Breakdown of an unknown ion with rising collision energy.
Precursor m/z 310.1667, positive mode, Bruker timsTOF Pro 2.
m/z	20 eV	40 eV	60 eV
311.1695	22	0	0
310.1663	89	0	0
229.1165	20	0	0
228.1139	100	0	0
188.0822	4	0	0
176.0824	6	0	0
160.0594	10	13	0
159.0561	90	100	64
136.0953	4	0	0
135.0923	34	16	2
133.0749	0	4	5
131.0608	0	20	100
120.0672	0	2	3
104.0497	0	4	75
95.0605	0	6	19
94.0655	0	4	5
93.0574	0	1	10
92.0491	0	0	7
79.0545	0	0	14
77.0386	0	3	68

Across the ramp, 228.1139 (C13H14N3O+) is the base peak at the low end and 131.0608 (C8H7N2+) at the high end.
{"adduct": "[M+H]+", "fragments": "228.1139 C13H14N3O+; 159.0561 C9H7N2O+; 135.0923 C8H11N2+; 131.0608 C8H7N2+; 104.0497 C7H6N+; 95.0605 C5H7N2+", "formula": "C17H19N5O", "smiles": "Cc1ccn2cc(C(=O)N3CCCC3c3cnn(C)c3)nc2c1"}
